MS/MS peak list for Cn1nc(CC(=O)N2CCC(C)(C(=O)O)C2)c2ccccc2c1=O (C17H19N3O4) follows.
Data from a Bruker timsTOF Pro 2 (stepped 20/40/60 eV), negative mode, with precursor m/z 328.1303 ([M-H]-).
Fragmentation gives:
mz: 102.034 128.072 158.049 173.072 184.028 199.051 328.130
norm. int.: 0.022 1.000 0.020 0.041 0.051 0.228 0.260
annotation: - [C6H10NO2-] [C9H6N2O-] [C10H9N2O-] [C10H4N2O2-] [C11H7N2O2-] [C17H18N3O4-]
